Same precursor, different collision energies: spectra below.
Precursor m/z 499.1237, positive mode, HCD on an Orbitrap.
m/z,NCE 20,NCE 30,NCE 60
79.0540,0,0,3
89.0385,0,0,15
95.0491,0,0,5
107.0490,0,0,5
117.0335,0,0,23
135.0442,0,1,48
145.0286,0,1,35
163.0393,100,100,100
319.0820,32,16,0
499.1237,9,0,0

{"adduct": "[M+H-H2O]+", "fragments": "319.0820 C16H15O7+, 163.0393 C9H7O3+, 145.0286 C9H5O2+, 135.0442 C8H7O2+, 117.0335 C8H5O+, 89.0385 C7H5+", "formula": "C25H24O12", "class": "Alcohols and polyols", "np_class": "Shikimates and Phenylpropanoids / Phenylpropanoids (C6-C3) / Cinnamic acids and derivatives", "smiles": "c1(O)ccc(C=CC(=O)OC2CC(O)(C(=O)O)CC(OC(=O)C=Cc3ccc(O)c(O)c3)C2O)cc1O", "name": "Dicaffeoylquinic acid"}
